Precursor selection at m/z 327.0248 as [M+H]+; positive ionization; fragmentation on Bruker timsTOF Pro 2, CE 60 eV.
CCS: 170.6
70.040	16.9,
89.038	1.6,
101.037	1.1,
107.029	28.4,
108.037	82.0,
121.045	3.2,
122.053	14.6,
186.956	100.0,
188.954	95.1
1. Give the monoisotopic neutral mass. 326.0179
2. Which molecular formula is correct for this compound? C12H12BrFN4O
3. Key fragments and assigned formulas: 186.956 C7H5BrF+; 108.037 C7H5F+; 107.029 C7H4F+; 70.040 C2H4N3+
4. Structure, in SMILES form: n1cnn(C(C)C(=O)NCc2cc(Br)ccc2F)c1
